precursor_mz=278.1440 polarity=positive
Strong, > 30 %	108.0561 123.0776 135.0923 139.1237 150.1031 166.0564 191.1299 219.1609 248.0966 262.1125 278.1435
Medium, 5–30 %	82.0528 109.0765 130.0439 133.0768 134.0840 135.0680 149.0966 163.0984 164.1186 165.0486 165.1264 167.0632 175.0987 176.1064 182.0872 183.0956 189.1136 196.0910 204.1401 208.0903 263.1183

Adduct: [M+H]+
Formula: C13H19N5S
Fragments: 263.1183 C12H17N5S+, 262.1125 C12H16N5S+, 248.0966 C11H14N5S+, 167.0632 C8H11N2S+, 166.0564 C8H10N2S+, 135.0923 C8H11N2+, 133.0768 C8H9N2+, 130.0439 C4H8N3S+
Rdbe: 7
Groups: pyrimidine
Smiles: CCc1nnc(Sc2cc(C)nc(C(C)(C)C)n2)[nH]1
Name: 2-tert-butyl-4-[(5-ethyl-4H-1,2,4-triazol-3-yl)sulfanyl]-6-methylpyrimidine
Instrument: Bruker timsTOF Pro 2
Collision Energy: 40 eV
Ccs: 171.4
